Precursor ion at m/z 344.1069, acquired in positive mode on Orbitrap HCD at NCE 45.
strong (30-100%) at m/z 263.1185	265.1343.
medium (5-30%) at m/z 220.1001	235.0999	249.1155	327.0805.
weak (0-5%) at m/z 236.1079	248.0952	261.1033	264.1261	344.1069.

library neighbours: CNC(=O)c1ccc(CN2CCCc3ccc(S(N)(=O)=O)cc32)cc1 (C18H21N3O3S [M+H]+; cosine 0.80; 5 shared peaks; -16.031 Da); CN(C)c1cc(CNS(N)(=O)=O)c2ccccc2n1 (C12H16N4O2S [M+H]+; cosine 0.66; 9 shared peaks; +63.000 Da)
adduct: [M+H]+
formula: C17H17N3O3S
rdbe: 11
smiles: c1cnc2cc(OC)ccc2c1-c1ccc(CNS(N)(=O)=O)cc1
name: Enpp-1-IN-1
